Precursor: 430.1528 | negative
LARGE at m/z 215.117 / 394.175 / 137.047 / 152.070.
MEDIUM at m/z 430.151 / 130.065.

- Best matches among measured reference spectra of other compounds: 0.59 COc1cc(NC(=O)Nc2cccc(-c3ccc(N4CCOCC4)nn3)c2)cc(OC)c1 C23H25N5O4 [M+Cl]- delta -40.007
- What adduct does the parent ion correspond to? [M+Cl]-
- Which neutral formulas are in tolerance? C15H22FN9O3 (+1.1 ppm), C21H28F2NO2P (+2.1 ppm), C22H25N3O4 (-2.8 ppm), C18H21N9O2 (+4.0 ppm), C15H25N9O2S (-4.5 ppm); 42 CHNOPSFCl formulas within 5 ppm
- Provide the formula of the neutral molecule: C22H25N3O4
- Fragmentation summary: 394.175 C22H24N3O4-, 215.117 C13H15N2O-, 137.047 C7H7NO2-
- Name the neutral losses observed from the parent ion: ClH (hydrogen chloride) to 394.175
- Number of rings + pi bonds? 12
- Structure, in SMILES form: COc1cc(NC(=O)Nc2ccc3c(c2)CCCN3C(=O)C2CC2)cc(OC)c1
- Instrument: Orbitrap ID-X
- Collision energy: NCE 15/20/60 merged
